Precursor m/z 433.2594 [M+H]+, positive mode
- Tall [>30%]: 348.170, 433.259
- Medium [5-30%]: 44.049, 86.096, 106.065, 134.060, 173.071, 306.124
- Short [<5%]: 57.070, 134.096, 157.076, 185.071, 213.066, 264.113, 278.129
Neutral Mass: 432.2525
Formula: C26H32N4O2
Precursor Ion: C26H33N4O2+
Smiles: CCCCN1CC(c2nc3ccccc3n2CC(=O)N(c2ccccc2)C(C)C)CC1=O
Name: 2-[2-(1-butyl-5-oxopyrrolidin-3-yl)-1H-1,3-benzodiazol-1-yl]-N-phenyl-N-(propan-2-yl)acetamide
Instrument: Orbitrap ID-X
Collision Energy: stepped or merged NCE 20/30/45/60
